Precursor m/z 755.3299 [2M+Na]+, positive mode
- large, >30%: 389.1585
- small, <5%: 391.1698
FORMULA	C20H22N4O3
FRAGMENTS	389.1585 C20H22N4NaO3+
INSTRUMENT	Bruker timsTOF Pro 2
COLLISION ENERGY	stepped 20/40/60 eV
CCS	271.1
